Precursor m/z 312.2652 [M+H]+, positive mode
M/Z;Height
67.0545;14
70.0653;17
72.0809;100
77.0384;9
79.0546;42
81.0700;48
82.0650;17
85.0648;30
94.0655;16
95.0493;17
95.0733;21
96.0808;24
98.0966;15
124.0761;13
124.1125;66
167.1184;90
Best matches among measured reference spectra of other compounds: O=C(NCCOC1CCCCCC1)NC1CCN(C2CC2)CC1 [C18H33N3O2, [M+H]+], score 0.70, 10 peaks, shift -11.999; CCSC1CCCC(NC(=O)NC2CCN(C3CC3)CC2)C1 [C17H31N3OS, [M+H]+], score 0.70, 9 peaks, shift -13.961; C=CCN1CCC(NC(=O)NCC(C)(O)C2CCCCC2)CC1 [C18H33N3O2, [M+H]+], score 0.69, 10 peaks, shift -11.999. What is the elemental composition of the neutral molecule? C17H33N3O2. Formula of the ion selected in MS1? C17H34N3O2+. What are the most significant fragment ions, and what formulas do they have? 167.1184 C9H15N2O+; 124.1125 C8H14N+; 81.0700 C6H9+; 79.0546 C6H7+; 72.0809 C4H10N+. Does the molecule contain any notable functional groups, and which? amide; methoxy; tertiary amine; piperidine. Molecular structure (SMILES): COC1(CC(=O)NCC2CCN(CCN(C)C)CC2)CCC1. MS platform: Bruker timsTOF Pro 2. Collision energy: 60 eV. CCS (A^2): 177.2.
